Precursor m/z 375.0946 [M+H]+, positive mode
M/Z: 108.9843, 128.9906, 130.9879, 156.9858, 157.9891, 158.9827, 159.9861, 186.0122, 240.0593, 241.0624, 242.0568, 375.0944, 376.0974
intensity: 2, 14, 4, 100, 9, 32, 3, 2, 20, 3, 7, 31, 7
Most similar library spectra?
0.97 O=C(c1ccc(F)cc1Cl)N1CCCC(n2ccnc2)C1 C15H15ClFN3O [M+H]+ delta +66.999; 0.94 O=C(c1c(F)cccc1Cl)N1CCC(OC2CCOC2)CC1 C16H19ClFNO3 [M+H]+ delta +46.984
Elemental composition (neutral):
C16H20ClFN2O3S
What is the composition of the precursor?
C16H21ClFN2O3S+
Main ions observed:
240.0593 C12H12ClFNO+, 128.9906 C6H3ClF+
What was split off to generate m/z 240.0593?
C4H9NO2S
Compound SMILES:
O=C(c1ccc(F)cc1Cl)N1CCC(N2CCS(=O)(=O)CC2)CC1
MS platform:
Bruker timsTOF Pro 2
Energy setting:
20/40/60 eV combined
CCS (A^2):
178.5
